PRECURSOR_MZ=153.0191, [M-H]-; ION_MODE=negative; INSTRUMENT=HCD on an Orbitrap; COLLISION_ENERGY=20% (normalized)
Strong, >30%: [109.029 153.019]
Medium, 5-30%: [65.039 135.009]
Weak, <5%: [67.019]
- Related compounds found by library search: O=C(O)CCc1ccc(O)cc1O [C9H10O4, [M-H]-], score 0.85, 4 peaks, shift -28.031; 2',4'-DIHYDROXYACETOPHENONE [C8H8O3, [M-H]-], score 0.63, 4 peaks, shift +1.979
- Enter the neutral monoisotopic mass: 154.0266
- Identify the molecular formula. C7H6O4
- Pathway, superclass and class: Shikimates and Phenylpropanoids / Phenolic acids (C6-C1)
- Substructures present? carboxylic acid, phenol, benzene ring
- Connectivity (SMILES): O=C(O)c1c(O)cccc1O
- Which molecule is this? 2,6-DIHYDROXYBENZOIC ACID
- Which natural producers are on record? Olea europaea
